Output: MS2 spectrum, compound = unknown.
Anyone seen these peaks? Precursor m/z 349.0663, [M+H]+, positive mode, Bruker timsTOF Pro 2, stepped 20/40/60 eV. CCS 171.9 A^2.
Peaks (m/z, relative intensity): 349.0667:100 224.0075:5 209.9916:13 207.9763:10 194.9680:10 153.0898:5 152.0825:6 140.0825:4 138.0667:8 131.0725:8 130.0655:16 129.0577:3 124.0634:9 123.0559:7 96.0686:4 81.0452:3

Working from [M+H]+: M = 349.0663 - 1.0073 = 348.0590 Da.
Elemental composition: C15H17BrN4O, +1.3 ppm, RDBE 9.
Annotated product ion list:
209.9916 C9H9BrN+, loss of C6H9N3O
207.9763 C9H7BrN+, loss of C6H11N3O
194.9680 C8H6BrN+, loss of C7H12N3O
152.0825 C7H10N3O+, loss of C8H8BrN
138.0667 C6H8N3O+, loss of C9H10BrN
131.0725 C9H9N+, loss of C6H9BrN3O
130.0655 C9H8N+, loss of C6H10BrN3O
124.0634 C6H8N2O+, loss of C9H10BrN2
123.0559 C6H7N2O+, loss of C9H11BrN2
Substructure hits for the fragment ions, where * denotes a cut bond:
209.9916 *CCCC(*)c1cncc(Br)c1
207.9763 *CCCC(*)c1cncc(Br)c1
194.9680 *CCC(*)c1cncc(Br)c1
152.0825 *CN(*)c1cc(C)nc(OC)n1
All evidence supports C15H17BrN4O with the connectivity COc1nc(C)cc(N2CCCC2c2cncc(Br)c2)n1.
Remember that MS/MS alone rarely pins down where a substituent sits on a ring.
